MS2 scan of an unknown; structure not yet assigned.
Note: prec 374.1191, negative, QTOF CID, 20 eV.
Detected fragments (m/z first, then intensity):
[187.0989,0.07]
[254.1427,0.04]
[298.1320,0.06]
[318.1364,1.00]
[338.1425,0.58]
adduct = [M+Cl]-
precursor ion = C15H19ClF2N5O2-
neutral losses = ClH (hydrogen chloride) to 338.1425
formula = C15H19F2N5O2
groups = alcohol, urea, pyridine, pyrazole
smiles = Cc1cc(C)n(-c2ccc(NC(=O)N(CCO)CC(F)F)cn2)n1
